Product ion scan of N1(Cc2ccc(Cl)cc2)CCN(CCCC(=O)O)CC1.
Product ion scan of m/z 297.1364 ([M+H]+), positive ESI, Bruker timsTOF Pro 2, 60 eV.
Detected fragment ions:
BIG PEAKS (over 30%): m/z 125.016 [C7H6Cl+]
MID-SIZE PEAKS (5 to 30%): m/z 89.039 [C7H5+] 99.000
SMALL PEAKS (up to 5%): m/z 84.069 [C4H8N2+] 87.044 [C4H7O2+] 99.092 [C5H11N2+]
Collision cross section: 173.9
